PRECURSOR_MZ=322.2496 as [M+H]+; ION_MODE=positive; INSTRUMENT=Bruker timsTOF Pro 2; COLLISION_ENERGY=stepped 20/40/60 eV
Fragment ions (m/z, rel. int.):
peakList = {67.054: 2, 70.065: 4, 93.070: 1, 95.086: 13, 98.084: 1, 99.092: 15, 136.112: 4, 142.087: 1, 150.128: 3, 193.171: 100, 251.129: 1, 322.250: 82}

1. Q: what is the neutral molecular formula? C18H31N3O2
2. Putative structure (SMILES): O=C(CCN1CCN(C2CC3CCC2C3)CC1)N1CCOCC1
